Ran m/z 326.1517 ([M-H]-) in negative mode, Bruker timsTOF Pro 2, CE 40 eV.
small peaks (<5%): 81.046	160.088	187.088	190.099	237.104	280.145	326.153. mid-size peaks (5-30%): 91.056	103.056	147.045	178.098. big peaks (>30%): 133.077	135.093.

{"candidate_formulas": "C9H23FN7O3P (+1.8 ppm), C18H21N3O3 (+2.1 ppm), C18H24ClF2N (+7.5 ppm); 36 CHNOPSFCl formulas within 10 ppm", "formula": "C18H21N3O3", "smiles": "CC1CCn2ncc(C(=O)NC(Cc3ccccc3)C(=O)O)c2C1"}
